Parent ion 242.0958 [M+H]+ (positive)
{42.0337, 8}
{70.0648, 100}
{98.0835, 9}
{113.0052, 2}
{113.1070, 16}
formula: C10H15N3O2S
smiles: CN1CCN(Cc2nc(C(=O)O)cs2)CC1
instrument: Orbitrap ID-X
collision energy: NCE 60%
